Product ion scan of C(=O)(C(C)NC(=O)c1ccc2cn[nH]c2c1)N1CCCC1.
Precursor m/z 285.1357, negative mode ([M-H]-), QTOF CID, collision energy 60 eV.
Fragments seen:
m/z 89.028: 23, m/z 115.031: 194 "C7H3N2-", m/z 116.039: 999 "C7H4N2-", m/z 117.046: 272 "C7H5N2-", m/z 142.042: 181 "C8H4N3-", m/z 143.060: 47, m/z 171.044: 56, m/z 186.068: 115 "C10H8N3O-"
